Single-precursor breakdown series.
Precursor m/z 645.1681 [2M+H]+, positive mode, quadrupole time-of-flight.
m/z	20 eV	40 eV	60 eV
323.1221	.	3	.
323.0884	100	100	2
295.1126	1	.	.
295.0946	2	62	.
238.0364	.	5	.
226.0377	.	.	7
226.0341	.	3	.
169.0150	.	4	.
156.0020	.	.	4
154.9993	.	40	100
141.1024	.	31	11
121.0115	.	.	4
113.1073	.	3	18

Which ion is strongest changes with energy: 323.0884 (C15H19N2O2S2+) at the low end, 154.9993 (C7H7S2+) at the high end.
Fragments	323.0884 C15H19N2O2S2+, 295.0946 C14H19N2OS2+, 154.9993 C7H7S2+, 141.1024 C7H13N2O+, 113.1073 C6H13N2+
Formula	C15H18N2O2S2
Smiles	O=C(C1SCCc2sccc21)N1CCN(C2CC2)C(=O)C1
